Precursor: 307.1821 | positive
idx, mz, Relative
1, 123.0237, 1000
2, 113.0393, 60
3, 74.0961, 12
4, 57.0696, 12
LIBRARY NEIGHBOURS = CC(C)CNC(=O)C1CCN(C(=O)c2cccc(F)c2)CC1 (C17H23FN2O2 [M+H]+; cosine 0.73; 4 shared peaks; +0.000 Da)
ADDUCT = [M+H]+
FORMULA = C17H23FN2O2
PRECURSOR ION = C17H24FN2O2+
FRAGMENTS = 123.0237 C7H4FO+
RDBE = 7
GROUPS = amide; benzene ring; piperidine; aryl fluoride
SMILES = CCCCNC(=O)C1CCN(C(=O)c2ccccc2F)CC1
NAME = N-butyl-1-(2-fluorobenzoyl)piperidine-4-carboxamide
INSTRUMENT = Orbitrap ID-X
COLLISION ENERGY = NCE 60%
